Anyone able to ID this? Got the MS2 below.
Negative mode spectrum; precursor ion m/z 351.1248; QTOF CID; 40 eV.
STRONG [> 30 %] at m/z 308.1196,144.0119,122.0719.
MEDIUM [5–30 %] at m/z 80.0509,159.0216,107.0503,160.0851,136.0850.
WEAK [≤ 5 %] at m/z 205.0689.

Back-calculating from [M-H]-, 351.1248 + 1.0073 yields a neutral mass of 352.1321 Da.
Accurate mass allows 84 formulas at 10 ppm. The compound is C14H20N6O3S (+0.9 ppm, 8 rings plus double bonds).
Working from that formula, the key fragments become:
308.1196 C13H18N5O2S-, loss of isocyanic acid (CHNO)
144.0119 C5H6NO2S-, loss of C9H13N5O
122.0719 C6H8N3-, loss of C8H11N3O3S
80.0509 C5H6N-, loss of C9H13N5O3S
For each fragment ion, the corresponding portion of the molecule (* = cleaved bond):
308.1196 *c1cc(S(=O)(=O)N2CCN(C)C(c3ncc[nH]3)C2)cn1C
144.0119 *c1cc(S(*)(=O)=O)cn1C
80.0509 *c1cc(*)n(C)c1
Annotated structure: 4-{[3-(1H-imidazol-2-yl)-4-methylpiperazin-1-yl]sulfonyl}-1-methyl-1H-pyrrole-2-carboxamide (C14H20N6O3S), CN1CCN(S(=O)(=O)c2cc(C(N)=O)n(C)c2)CC1c1ncc[nH]1
